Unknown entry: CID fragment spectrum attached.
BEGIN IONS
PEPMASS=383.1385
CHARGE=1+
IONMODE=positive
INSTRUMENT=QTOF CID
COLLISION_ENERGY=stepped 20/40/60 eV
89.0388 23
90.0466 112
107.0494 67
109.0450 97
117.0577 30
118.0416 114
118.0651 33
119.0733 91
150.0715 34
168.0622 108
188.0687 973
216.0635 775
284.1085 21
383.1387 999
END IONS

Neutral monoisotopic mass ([M+H]+): 383.1385 - 1.0073 = 382.1312 Da
Formula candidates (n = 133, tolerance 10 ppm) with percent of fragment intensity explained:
C12H18F4N8S +0.3 ppm, 100%
C14H16F2N8O3 -0.3 ppm, 100%
C16H22N4O5S +0.3 ppm, 100%
C16H19F5N2O3 -0.9 ppm, 100%
C19H18F4N2O2 +2.0 ppm, 100%
C19H18F4N2O2 and C12H18F4N8S explain the fragments about equally well. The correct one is C19H18F4N2O2 (+2.0 ppm, RDBE 10).
Fragment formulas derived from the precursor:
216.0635 C10H9F3NO+, loss of C9H10FNO
188.0687 C9H9F3N+, loss of C10H10FNO2
168.0622 C9H8F2N+, loss of C10H11F2NO2
119.0733 C8H9N+, loss of C11H10F4NO2
118.0416 C8H6O+, loss of C11H13F4N2O
109.0450 C7H6F+, loss of C12H13F3N2O2; fluorobenzyl
90.0466 C7H6+, loss of C12H13F4N2O2
Give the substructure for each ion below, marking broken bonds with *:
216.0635 *Cc1ccc(C(=O)NCC(F)(F)F)cc1
119.0733 *c1ccc(CN(*)C)cc1
109.0450 *Cc1ccccc1F
Confirmed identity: 4-{[2-(2-fluorophenyl)-N-methylacetamido]methyl}-N-(2,2,2-trifluoroethyl)benzamide, C19H18F4N2O2, CN(Cc1ccc(C(=O)NCC(F)(F)F)cc1)C(=O)Cc1ccccc1F
Other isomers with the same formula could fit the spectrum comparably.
